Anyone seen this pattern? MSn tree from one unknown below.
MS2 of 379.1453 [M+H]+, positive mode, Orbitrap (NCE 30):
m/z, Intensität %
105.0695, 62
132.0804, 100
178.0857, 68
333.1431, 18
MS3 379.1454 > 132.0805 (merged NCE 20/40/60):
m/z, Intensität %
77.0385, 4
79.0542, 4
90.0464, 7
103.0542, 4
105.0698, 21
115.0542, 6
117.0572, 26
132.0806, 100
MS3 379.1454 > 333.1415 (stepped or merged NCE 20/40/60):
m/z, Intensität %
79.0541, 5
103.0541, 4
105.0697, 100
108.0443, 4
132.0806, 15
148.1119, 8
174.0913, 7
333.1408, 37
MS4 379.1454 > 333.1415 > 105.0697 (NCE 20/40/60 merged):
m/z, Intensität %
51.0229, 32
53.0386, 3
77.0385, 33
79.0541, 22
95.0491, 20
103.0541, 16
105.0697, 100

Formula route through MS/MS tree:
C19H21F2N2O4+ -(C10H11F2NO4)-> C9H10N+
C19H21F2N2O4+ -(CH2O2)-> C18H19F2N2O2+ -(C10H10F2N2O2)-> C8H9+
1. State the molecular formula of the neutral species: C19H20F2N2O4
2. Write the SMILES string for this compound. O=C(CC(NCCc1ccccc1)C(=O)O)Nc1ccc(OC(F)F)cc1
